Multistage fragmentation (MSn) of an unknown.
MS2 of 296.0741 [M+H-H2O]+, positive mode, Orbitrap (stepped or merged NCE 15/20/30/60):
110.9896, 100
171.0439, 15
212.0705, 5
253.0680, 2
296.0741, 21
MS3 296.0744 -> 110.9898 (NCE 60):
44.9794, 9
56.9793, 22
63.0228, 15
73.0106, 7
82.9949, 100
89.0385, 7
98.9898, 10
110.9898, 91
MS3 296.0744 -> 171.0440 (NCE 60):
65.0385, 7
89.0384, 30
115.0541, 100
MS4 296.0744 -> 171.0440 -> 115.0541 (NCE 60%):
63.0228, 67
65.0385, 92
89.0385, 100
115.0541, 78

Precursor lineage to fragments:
C17H14NO2S+ -(C12H11NO)-> C5H3OS+
C17H14NO2S+ -(C6H7NS)-> C11H7O2+ -(C2O2)-> C9H7+
{"formula": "C17H15NO3S", "smiles": "O=C(NCC(O)c1ccc(-c2ccco2)cc1)c1cccs1"}
